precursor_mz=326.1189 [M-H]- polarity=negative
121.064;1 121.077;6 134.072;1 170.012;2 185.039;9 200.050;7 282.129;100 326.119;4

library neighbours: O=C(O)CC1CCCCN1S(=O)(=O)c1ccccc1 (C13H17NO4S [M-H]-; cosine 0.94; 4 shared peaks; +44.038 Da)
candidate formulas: C14H21N3O4S (+2.7 ppm), C15H22NO5P (+8.0 ppm), C14H24ClF2NOS (+8.1 ppm), C18H13N7 (+9.0 ppm), C14H18FN3O5 (+9.6 ppm); 50 CHNOPSFCl formulas within 10 ppm
formula: C14H21N3O4S
fragments: 282.129 C13H20N3O2S-; 200.050 C7H10N3O2S-; 185.039 C7H9N2O2S-
neutral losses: CO2 (carbon dioxide) to 282.129
smiles: CN(C)c1ccc(S(=O)(=O)N2CCCCC2CC(=O)O)cn1
instrument: Bruker timsTOF Pro 2
collision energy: 20/40/60 eV combined
ccs: 176.3
